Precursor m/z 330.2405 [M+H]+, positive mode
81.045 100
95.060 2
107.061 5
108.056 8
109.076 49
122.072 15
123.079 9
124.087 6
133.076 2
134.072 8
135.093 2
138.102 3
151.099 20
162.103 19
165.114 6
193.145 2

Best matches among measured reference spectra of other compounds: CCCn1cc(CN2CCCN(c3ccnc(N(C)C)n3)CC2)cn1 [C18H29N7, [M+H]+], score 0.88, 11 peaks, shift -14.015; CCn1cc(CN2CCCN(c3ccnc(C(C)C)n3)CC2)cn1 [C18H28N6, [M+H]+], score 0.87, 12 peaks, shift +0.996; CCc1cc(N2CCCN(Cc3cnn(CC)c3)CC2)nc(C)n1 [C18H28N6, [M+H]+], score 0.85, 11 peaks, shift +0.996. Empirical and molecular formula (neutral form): C17H27N7. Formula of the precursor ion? C17H28N7+. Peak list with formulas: 162.103 C9H12N3+, 151.099 C7H11N4+, 122.072 C6H8N3+, 109.076 C6H9N2+, 81.045 C4H5N2+. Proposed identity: 4-{4-[(1-ethyl-1H-pyrazol-4-yl)methyl]-1,4-diazepan-1-yl}-N,N-dimethylpyrimidin-2-amine. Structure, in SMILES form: CCn1cc(CN2CCCN(c3ccnc(N(C)C)n3)CC2)cn1. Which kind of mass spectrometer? Bruker timsTOF Pro 2. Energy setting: 60 eV. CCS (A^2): 178.6.
